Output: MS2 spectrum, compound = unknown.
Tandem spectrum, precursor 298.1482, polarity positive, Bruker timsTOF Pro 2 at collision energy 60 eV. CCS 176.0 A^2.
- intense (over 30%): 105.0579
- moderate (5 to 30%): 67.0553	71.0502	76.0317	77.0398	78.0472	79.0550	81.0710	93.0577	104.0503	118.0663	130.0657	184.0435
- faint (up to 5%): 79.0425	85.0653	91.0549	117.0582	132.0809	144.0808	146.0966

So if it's [M+H]+, the molecule itself is 298.1482 - 1.0073 = 297.1409 Da.
formula_candidates=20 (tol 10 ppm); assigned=C15H23NO3S; error=+3.6 ppm; rdbe=5
Proposed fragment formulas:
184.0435 C8H10NO2S+, loss of C7H14O
105.0579 C7H7N+, loss of C8H17O3S
104.0503 C7H6N+, loss of C8H18O3S
93.0577 C6H7N+, loss of C9H17O3S
71.0502 C4H7O+, loss of C11H17NO2S
Bond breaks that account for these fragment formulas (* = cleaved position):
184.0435 *CNc1ccc(S(C)(=O)=O)cc1
105.0579 *CNc1ccc(*)cc1
104.0503 *CNc1ccc(*)cc1
93.0577 *Nc1ccc(*)cc1
Match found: C15H23NO3S / CS(=O)(=O)c1ccc(NCCCC2CCCCO2)cc1
